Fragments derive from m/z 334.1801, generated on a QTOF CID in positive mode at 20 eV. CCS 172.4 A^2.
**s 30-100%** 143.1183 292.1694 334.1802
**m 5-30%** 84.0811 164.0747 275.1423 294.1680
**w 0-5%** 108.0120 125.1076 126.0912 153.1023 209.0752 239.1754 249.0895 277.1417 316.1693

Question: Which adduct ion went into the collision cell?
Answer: [M+H]+
Question: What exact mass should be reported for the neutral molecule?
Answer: 333.1722
Question: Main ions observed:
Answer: 292.1694 C12H26N3O3S+, 275.1423 C12H23N2O3S+, 164.0747 C6H14NO2S+, 143.1183 C7H15N2O+, 84.0811 C5H10N+
Question: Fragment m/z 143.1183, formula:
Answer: C7H15N2O+
Question: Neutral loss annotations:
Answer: C2H2O (ketene) to 292.1694
Question: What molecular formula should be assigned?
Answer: C14H27N3O4S
Question: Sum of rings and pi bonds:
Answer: 3
Question: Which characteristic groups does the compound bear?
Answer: amide; sulfonamide; piperidine
Question: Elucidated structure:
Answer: CC(=O)NC1CCCN(C(=O)C(CC(C)C)NS(C)(=O)=O)C1
